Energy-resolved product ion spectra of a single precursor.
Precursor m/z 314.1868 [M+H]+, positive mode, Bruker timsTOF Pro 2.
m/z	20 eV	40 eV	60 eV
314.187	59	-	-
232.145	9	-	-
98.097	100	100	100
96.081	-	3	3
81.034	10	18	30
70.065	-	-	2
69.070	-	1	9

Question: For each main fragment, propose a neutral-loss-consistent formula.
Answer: 98.097 C6H12N+, 81.034 C5H5O+
Question: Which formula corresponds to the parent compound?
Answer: C18H23N3O2
Question: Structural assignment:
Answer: CC1CCN(CC(=O)N(Cc2cccnc2)Cc2ccco2)C1
